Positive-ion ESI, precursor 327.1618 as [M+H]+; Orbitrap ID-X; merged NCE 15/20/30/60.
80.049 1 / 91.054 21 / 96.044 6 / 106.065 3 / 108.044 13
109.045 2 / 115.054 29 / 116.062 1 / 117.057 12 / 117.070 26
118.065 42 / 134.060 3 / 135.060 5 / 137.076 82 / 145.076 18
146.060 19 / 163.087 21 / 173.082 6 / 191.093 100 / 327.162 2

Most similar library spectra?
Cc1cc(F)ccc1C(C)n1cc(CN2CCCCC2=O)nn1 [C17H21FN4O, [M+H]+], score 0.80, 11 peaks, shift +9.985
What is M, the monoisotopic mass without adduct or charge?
326.1543
Possible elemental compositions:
C10H21ClF2N8 (-0.2 ppm), C18H19FN4O (+0.7 ppm), C8H17F3N10O (+1.9 ppm), C16H24FN2O2P (-4.4 ppm), C8H20F2N10S (-4.9 ppm); 20 CHNOPSFCl formulas within 5 ppm
Elemental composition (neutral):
C18H19FN4O
Structure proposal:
Cc1cc(F)ccc1C(C)n1cc(CC(O)c2ccccn2)nn1
